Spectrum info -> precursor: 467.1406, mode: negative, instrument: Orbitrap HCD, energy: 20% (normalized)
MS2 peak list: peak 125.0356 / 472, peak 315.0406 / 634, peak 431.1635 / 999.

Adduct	[M+Cl]-
Precursor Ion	C23H21ClFN6O2-
Formula	C23H21FN6O2
Groups	amide, benzene ring, pyridine, piperidine, pyrimidine, aryl fluoride
Smiles	Cc1cccc(NC(=O)C2CCCN(c3ncnc4onc(-c5ccc(F)cc5)c34)C2)n1
